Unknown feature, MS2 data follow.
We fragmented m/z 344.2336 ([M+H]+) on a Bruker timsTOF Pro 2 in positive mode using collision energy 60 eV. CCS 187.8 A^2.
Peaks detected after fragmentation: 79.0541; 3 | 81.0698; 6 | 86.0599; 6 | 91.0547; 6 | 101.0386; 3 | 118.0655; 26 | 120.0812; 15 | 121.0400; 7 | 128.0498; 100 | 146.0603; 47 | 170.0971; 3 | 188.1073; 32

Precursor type [M+H]+; M(neutral) = 344.2336 - 1.0073 = 343.2263 Da.
Candidate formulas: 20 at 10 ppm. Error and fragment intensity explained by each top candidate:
C20H29N3O2 +1.0 ppm, 100%
C15H30ClN7 +3.5 ppm, 27%
C16H25N9 +8.8 ppm, 64%
Result: C20H29N3O2 explains the most MS/MS signal at +1.0 ppm, RDBE 8.
Given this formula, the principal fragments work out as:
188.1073 C12H14NO+, loss of C8H16N2O
146.0603 C9H8NO+, loss of C11H22N2O
128.0498 C9H6N+, loss of C11H24N2O2
120.0812 C8H10N+, loss of C12H20N2O2
118.0655 C8H8N+, loss of C12H22N2O2
101.0386 C8H5+, loss of C12H25N3O2
91.0547 C7H7+, loss of C13H23N3O2; benzyl/tropylium
86.0599 C4H8NO+, loss of C16H22N2O
81.0698 C6H9+, loss of C14H21N3O2
The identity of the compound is CC(=O)NC1CCC(NCCCC(=O)N2CCc3ccccc32)CC1, formula C20H29N3O2.
